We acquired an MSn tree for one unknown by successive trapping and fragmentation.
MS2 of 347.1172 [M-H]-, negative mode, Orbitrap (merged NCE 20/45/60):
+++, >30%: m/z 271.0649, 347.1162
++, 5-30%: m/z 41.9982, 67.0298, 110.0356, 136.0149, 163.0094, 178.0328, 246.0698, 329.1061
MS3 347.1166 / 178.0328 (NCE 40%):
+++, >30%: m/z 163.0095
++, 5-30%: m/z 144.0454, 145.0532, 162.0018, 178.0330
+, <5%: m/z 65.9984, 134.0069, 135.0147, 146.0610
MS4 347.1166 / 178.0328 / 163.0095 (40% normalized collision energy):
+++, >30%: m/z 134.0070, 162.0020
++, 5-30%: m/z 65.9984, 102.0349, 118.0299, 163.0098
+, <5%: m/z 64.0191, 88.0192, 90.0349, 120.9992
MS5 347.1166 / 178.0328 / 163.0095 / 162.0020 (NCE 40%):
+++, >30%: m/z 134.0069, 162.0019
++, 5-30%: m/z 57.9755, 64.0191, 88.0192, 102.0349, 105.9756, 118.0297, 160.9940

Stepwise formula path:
C16H19N4O3S-, minus C7H11N3O2 gives C9H8NOS-, minus CH3 gives C8H5NOS-, minus H gives C8H4NOS-
formula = C16H20N4O3S
smiles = CC1(C)Cc2c(sc(NC(=O)c3ccn[nH]3)c2C(N)=O)C(C)(C)O1
